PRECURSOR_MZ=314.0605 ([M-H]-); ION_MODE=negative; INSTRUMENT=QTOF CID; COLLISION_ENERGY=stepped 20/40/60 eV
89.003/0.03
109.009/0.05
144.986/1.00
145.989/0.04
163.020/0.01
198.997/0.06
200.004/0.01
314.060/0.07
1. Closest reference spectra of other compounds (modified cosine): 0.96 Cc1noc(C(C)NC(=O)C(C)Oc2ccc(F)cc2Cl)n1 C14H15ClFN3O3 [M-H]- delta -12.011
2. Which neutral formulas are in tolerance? C14H15ClFNO4 (+1.3 ppm), C13H10FN7S (-7.8 ppm), C7H18ClN7OS2 (-7.9 ppm), C11H19ClFNO4S (-9.4 ppm); 64 CHNOPSFCl formulas within 10 ppm
3. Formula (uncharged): C14H15ClFNO4
4. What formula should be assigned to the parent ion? C14H14ClFNO4-
5. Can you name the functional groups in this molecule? carboxylic acid, amide, benzene ring, pyrrolidine, aryl fluoride, aryl chloride
6. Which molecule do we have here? (2R)-1-[2-(2-chloro-4-fluorophenoxy)propanoyl]pyrrolidine-2-carboxylic acid
7. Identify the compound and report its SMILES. CC(Oc1ccc(F)cc1Cl)C(=O)N1CCCC1C(=O)O
